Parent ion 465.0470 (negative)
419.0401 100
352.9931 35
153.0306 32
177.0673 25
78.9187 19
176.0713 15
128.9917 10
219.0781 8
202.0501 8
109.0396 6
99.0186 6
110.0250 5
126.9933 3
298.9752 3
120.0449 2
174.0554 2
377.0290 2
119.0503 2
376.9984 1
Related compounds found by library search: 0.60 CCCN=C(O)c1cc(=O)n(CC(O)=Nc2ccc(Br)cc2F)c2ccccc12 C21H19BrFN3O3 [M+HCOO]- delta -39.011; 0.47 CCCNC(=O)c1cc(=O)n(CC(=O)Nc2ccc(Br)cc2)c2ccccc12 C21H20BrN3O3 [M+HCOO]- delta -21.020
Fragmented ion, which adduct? [M+HCOO]-
Neutral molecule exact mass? 420.0485
State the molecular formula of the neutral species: C19H18BrFN2O3
Calculated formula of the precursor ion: C20H19BrFN2O5-
Identify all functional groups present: amide; imide; benzene ring; aryl fluoride; aryl bromide
Compound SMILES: C12C=CC(C1)C1C(=O)N(CC(=O)NCCc3ccc(F)c(Br)c3)C(=O)C21
Instrument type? Bruker timsTOF Pro 2
Collision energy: 40 eV
CCS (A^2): 198.5
